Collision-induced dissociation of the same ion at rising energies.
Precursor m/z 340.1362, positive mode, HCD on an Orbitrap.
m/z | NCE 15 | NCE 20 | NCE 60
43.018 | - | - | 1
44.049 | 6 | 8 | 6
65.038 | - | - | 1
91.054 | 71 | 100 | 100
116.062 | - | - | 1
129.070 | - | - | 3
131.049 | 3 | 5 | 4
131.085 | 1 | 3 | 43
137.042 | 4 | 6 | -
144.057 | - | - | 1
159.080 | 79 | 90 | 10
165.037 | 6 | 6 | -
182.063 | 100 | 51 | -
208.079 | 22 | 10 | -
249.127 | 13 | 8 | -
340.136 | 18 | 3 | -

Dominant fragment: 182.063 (C9H12NOS+) at low energy, 91.054 (C7H7+) at high energy.
Q: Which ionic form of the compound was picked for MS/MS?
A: [M+H]+
Q: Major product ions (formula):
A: 208.079 C11H14NOS+; 182.063 C9H12NOS+; 159.080 C11H11O+; 131.085 C10H11+; 91.054 C7H7+
Q: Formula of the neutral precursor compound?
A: C20H21NO2S
Q: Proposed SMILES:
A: CC(Cc1cc2ccccc2o1)NC(=O)CSCc1ccccc1
